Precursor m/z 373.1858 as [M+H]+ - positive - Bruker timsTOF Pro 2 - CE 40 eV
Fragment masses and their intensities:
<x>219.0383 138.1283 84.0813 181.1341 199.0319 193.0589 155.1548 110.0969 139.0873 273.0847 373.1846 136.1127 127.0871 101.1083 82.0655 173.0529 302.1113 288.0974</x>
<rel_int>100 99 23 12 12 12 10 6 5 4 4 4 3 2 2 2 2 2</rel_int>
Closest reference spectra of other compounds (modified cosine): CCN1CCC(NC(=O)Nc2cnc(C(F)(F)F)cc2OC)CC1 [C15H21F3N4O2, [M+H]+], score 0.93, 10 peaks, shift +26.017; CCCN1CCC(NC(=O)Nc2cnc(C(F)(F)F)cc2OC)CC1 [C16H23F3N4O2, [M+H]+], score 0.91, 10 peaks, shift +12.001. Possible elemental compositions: C11H28N6O6S (-1.6 ppm), C17H23F3N4O2 (+3.3 ppm), C14H32N2O5S2 (+8.8 ppm), C18H35Cl2FS (-9.5 ppm); 74 CHNOPSFCl formulas within 10 ppm. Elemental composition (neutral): C17H23F3N4O2. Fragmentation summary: 219.0383 C8H6F3N2O2+; 199.0319 C8H5F2N2O2+; 193.0589 C7H8F3N2O+; 138.1283 C9H16N+; 84.0813 C5H10N+. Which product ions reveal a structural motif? 84.0813 = tetrahydropyridinium (piperidine type). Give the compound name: 1-[1-(cyclopropylmethyl)piperidin-4-yl]-3-[4-methoxy-6-(trifluoromethyl)pyridin-3-yl]urea. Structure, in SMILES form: COc1cc(C(F)(F)F)ncc1NC(=O)NC1CCN(CC2CC2)CC1.
